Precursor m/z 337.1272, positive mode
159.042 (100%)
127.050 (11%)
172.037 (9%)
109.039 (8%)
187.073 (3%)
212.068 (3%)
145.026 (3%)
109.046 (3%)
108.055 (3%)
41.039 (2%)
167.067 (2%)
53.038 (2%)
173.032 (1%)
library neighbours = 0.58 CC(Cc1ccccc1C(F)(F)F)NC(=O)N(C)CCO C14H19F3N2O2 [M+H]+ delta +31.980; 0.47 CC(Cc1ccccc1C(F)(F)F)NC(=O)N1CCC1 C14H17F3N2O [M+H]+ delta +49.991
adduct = [M+H]+
formula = C16H15F3N4O
rdbe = 10
smiles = Cc1cc(-c2nc(C(C)(C)c3cccc(C(F)(F)F)c3)no2)n[nH]1
name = 5-(5-methyl-1H-pyrazol-3-yl)-3-{2-[3-(trifluoromethyl)phenyl]propan-2-yl}-1,2,4-oxadiazole
instrument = Orbitrap ID-X
collision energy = NCE 60%
